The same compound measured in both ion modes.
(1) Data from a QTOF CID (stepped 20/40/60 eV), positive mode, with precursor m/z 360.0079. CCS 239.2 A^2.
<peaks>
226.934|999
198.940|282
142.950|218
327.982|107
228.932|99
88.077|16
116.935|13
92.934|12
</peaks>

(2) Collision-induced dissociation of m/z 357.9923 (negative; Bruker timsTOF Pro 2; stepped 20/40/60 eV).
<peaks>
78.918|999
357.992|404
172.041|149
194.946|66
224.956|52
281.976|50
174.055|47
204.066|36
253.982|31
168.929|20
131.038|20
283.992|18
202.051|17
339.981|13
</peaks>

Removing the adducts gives 359.0006 from 360.0079 as [M+H]+, 358.9996 from 357.9923 as [M-H]-.
1. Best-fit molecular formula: C13H14BrNO6
2. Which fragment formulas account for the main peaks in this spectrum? from the [M+H]+ precursor, 327.982 C12H11BrNO5+, 226.934 C8H4BrO3+, 198.940 C7H4BrO2+, 142.950 C5H4Br+
3. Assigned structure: COCCN(CC(=O)O)C(=O)c1cc(Br)c2c(c1)OCO2
